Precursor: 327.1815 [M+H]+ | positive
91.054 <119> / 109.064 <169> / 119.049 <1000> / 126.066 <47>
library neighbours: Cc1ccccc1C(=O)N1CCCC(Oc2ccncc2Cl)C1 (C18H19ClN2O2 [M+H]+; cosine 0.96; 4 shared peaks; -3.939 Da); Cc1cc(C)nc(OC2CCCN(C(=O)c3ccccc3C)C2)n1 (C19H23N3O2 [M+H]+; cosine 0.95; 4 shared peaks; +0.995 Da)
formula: C18H22N4O2
fragments: 126.066 C5H8N3O+; 119.049 C8H7O+; 91.054 C7H7+
smiles: COc1cc(NC2CCN(C(=O)c3cccc(C)c3)CC2)ncn1
instrument: Orbitrap ID-X
collision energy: 60% (normalized)
